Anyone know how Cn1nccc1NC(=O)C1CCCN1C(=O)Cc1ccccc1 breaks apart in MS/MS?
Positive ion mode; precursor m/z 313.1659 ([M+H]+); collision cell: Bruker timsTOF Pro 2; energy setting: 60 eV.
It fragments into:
strong (> 30 %):
70.0652, 91.0545
medium (5–30 %):
98.0714
weak (≤ 5 %):
83.0478, 81.0443, 68.0494
CCS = 172.1
